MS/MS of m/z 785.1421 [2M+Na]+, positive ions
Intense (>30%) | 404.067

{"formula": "C17H14F3N3O2S", "instrument": "Bruker timsTOF Pro 2", "collision_energy": "40 eV", "ccs": "266.7"}
